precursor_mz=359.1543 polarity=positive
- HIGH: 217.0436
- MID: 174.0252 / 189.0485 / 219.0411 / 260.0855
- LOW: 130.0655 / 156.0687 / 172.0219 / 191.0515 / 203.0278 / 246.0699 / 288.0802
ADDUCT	[M+H]+
NEUTRAL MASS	358.1463
FORMULA	C18H22N4O2S
FRAGMENTS	217.0436 C11H9N2OS+; 189.0485 C10H9N2S+; 174.0252 C9H6N2S+
SMILES	CSc1nccn1-c1cccc(C(=O)N(C)CC(=O)N2CCCC2)c1
INSTRUMENT	Bruker timsTOF Pro 2
COLLISION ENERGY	40 eV
CCS	190.4
